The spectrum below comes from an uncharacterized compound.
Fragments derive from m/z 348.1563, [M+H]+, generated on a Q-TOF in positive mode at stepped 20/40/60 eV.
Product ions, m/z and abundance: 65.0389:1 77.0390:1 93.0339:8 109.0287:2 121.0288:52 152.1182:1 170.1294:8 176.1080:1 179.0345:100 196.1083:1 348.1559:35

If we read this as [M+H]+, the neutral should be 348.1563 - 1.0073 = 347.1490 Da.
Elemental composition C17H21N3O5 (+2.6 ppm, RDBE 9), picked from 59 formulas within 10 ppm.
How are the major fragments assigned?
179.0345 C9H7O4+, loss of C8H15N3O
170.1294 C8H16N3O+, loss of C9H6O4
121.0288 C7H5O2+, loss of C10H17N3O3
93.0339 C6H5O+, loss of C11H17N3O4
Identified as O=C(O)COc1ccc(C(=O)N2CCCC(N3CCNC3=O)C2)cc1 (molecular formula C17H21N3O5).
